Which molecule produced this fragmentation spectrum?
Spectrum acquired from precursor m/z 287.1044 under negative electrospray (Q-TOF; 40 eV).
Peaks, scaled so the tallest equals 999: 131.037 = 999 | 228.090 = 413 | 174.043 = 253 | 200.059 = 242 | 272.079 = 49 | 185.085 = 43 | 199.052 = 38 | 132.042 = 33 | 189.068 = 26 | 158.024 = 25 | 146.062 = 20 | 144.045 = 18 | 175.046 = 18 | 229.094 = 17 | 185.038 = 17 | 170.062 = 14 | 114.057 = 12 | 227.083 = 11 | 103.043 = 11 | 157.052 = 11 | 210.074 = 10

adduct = [M-H]-
neutral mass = 288.1110
fragments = 228.090 C13H12N2O2-, 174.043 C9H6N2O2-, 131.037 C8H5NO-
formula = C15H16N2O4
rdbe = 9
smiles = COc1ccc2[nH]c(C(=O)NC3CC(C(=O)O)C3)cc2c1
